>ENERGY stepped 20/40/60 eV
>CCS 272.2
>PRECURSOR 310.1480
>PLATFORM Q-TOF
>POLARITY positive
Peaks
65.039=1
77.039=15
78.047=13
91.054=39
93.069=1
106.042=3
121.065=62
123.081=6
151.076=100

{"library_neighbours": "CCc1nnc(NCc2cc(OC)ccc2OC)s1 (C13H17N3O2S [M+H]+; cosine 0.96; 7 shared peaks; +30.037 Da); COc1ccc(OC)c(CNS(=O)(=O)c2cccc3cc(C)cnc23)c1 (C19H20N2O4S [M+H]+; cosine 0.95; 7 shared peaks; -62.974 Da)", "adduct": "[M+H]+", "formula": "C16H23NO3S", "fragments": "151.076 C9H11O2+; 121.065 C8H9O+; 91.054 C7H7+", "smiles": "COc1ccc(OC)cc1CN(C(=O)C(C)SC)C1CC1"}
